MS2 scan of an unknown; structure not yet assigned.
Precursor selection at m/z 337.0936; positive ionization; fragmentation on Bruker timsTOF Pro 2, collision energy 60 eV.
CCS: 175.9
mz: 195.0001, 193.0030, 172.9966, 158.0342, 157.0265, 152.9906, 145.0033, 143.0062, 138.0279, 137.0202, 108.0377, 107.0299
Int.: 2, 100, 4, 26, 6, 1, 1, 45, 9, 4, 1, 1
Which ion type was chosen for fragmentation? [M+H]+. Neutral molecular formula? C14H16ClF3N2O2. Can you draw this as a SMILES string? CC1CN(Cc2cc(Cl)cc(C(F)(F)F)c2)CC(C(N)=O)O1.
